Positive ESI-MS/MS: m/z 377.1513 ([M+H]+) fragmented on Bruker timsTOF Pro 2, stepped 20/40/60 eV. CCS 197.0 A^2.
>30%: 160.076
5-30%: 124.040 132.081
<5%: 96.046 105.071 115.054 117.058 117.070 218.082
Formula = C22H20N2O4
Smiles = CC(NC(=O)c1occc1COc1ccccc1)c1ccc2c(c1)CC(=O)N2
